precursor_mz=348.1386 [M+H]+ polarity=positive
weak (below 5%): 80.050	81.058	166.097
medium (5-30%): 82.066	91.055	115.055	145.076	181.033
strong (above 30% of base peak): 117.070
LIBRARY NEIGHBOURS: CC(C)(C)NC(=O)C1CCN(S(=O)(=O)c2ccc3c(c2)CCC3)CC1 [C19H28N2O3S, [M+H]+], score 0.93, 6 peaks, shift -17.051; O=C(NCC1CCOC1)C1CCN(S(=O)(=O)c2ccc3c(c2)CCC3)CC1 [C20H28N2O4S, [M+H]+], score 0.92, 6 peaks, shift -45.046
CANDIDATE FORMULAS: C17H21N3O3S (+2.8 ppm), C15H23F2N3S2 (+3.4 ppm), C11H24Cl2FN5O2 (+6.4 ppm); 72 CHNOPSFCl formulas within 10 ppm
FORMULA: C17H21N3O3S
DIAGNOSTIC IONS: 91.055 = benzyl/tropylium
GROUPS: sulfonamide, benzene ring, piperidine
SMILES: Cc1noc(C2CCN(S(=O)(=O)c3ccc4c(c3)CCC4)CC2)n1
INSTRUMENT: Bruker timsTOF Pro 2
COLLISION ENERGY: 40 eV
CCS: 180.2
